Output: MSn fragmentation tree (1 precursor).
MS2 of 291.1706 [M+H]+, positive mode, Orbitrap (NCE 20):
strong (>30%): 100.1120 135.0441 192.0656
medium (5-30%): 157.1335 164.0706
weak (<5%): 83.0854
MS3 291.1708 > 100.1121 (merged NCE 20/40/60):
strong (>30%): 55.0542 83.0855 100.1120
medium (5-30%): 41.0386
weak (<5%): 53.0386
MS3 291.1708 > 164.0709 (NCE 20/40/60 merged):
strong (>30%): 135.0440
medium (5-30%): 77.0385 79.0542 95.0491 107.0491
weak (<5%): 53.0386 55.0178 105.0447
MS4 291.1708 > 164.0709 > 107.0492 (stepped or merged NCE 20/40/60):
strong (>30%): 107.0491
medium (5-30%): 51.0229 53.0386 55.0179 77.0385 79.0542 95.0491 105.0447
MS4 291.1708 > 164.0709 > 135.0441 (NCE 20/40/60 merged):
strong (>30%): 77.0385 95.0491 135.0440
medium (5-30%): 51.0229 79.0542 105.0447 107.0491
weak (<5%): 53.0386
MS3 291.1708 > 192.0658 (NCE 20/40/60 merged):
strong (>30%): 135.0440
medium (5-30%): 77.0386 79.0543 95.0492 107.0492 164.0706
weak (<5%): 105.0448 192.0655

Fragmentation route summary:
C16H23N2O3+ -(C10H9NO3)-> C6H14N+
C16H23N2O3+ -(C7H13NO)-> C9H10NO2+ -(C2H3NO)-> C7H7O+
C16H23N2O3+ -(C7H13NO)-> C9H10NO2+ -(CH3N)-> C8H7O2+
C16H23N2O3+ -(C6H13N)-> C10H10NO3+
FORMULA: C16H22N2O3
SMILES: C(=O)(NCC(=O)NC1CCCCC1)c1cc(C)ccc1O
NAME: N-cyclohexyl-2-[(2-hydroxy-5-methylphenyl)formamido]acetamide
